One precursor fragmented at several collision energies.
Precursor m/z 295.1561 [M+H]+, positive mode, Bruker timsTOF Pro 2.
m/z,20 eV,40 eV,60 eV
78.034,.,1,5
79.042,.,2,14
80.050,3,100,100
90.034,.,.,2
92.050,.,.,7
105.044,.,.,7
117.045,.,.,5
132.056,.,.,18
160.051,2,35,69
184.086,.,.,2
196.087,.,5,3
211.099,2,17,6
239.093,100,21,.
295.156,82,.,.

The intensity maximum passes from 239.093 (C13H11N4O+) at low energy to 80.050 (C5H6N+) at high energy.
1. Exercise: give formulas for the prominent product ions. 239.093 C13H11N4O+; 211.099 C12H11N4+; 160.051 C8H6N3O+; 132.056 C7H6N3+; 80.050 C5H6N+; 79.042 C5H5N+
2. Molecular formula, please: C17H18N4O
3. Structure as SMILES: O=C(Nc1nc2ccccc2n1C(C)(C)C)c1ccncc1
4. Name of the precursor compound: N-(1-tert-butyl-1H-1,3-benzodiazol-2-yl)pyridine-4-carboxamide
